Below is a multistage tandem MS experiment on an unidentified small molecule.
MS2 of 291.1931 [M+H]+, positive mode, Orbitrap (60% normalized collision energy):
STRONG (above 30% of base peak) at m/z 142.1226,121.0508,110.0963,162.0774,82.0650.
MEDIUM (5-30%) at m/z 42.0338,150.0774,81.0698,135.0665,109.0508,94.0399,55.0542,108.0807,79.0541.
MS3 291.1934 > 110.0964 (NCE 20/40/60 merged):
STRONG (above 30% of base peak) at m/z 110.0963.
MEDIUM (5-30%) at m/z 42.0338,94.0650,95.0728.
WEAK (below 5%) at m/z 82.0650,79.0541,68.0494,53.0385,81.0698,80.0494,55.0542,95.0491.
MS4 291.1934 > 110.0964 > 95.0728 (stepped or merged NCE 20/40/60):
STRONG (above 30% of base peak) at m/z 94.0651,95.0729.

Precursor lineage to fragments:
C14H23N6O+ -(C7H11N5O)-> C7H12N+ -(CH3)-> C6H9N+
{"formula": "C14H22N6O", "smiles": "COCC1(CNc2nccn3c(C)nnc23)CCNCC1"}
